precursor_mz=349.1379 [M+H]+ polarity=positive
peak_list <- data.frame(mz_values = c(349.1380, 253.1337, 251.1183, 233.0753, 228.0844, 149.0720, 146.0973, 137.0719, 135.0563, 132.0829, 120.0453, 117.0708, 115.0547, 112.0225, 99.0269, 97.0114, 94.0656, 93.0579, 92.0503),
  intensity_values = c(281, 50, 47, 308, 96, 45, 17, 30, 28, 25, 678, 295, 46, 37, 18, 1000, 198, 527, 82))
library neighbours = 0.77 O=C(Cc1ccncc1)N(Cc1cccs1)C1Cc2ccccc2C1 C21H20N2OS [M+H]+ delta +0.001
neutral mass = 348.1296
candidate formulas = C15H19F3N2O4 (+2.7 ppm), C21H20N2OS (+2.8 ppm), C20H22ClFO2 (+4.0 ppm), C10H18ClFN10O (-9.0 ppm); 85 CHNOPSFCl formulas within 10 ppm
formula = C21H20N2OS
fragments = 120.0453 C7H6NO+, 97.0114 C5H5S+, 93.0579 C6H7N+
groups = amide; benzene ring; pyridine; thiophene
smiles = O=C(Cc1cccnc1)N(Cc1cccs1)C1Cc2ccccc2C1
instrument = Bruker timsTOF Pro 2
collision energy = 40 eV
ccs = 188.3
